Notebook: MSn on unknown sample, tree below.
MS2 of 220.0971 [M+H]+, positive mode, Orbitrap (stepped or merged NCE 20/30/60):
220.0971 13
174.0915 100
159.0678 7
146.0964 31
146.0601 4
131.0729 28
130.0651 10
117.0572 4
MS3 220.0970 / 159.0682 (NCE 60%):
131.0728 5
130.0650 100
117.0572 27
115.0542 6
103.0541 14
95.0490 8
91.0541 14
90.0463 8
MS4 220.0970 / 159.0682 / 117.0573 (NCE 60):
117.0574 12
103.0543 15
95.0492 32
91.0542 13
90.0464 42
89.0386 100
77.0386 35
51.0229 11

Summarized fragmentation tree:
C12H14NO3+, minus C2H5O2 gives C10H9NO+, minus C2H2O gives C8H7N+
formula	C12H13NO3
smiles	CN1C(=O)CC(C)(C(=O)O)c2ccccc21
name	1,4-dimethyl-2-oxo-1,2,3,4-tetrahydroquinoline-4-carboxylic acid
